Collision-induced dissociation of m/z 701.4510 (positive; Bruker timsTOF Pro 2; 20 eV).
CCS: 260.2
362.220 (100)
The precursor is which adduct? [2M+Na]+. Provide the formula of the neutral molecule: C21H29N3O. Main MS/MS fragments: 362.220 C21H29N3NaO+.
